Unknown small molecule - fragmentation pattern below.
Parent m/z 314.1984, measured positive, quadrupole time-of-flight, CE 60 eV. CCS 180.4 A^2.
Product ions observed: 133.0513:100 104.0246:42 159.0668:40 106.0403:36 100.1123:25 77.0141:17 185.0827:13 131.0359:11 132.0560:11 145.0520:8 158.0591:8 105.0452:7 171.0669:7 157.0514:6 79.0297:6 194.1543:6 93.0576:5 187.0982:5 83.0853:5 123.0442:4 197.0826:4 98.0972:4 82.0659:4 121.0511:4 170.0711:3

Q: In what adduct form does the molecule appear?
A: [M+H]+
Q: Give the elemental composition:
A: C17H23N5O
Q: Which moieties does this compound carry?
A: amide; aniline nitrogen; nitrile; piperidine
Q: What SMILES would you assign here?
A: n1cc(N2CCC(C(=O)N3CCCC(C)C3)CC2)ncc1C#N
